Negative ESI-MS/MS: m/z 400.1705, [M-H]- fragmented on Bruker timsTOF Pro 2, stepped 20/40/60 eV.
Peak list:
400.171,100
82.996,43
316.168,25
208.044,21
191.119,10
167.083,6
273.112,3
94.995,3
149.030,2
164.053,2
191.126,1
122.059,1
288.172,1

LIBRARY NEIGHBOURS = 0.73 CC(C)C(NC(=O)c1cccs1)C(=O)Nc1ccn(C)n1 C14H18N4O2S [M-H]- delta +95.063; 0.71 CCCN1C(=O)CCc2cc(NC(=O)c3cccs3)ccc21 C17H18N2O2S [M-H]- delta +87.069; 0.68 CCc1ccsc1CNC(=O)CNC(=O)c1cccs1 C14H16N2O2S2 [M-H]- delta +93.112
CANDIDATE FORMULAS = C15H26F3N3O6 (+1.0 ppm), C21H27N3O3S (+1.2 ppm), C13H31N5O5S2 (+2.8 ppm), C12H27N5O10 (+4.9 ppm), C16H31ClF2N3O2P (-8.2 ppm); 97 CHNOPSFCl formulas within 10 ppm
FORMULA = C21H27N3O3S
PRECURSOR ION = C21H26N3O3S-
FRAGMENTS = 316.168 C17H22N3O3-; 273.112 C14H15N3O3-; 208.044 C10H10NO2S-; 191.119 C11H15N2O-; 167.083 C8H11N2O2-; 82.996 C4H3S-
GROUPS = amide, methoxy, aniline nitrogen, benzene ring, piperazine, thiophene
SMILES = C1CN(c2cccc(OC)c2)CCN1C(=O)C(NC(=O)c1cccs1)C(C)C
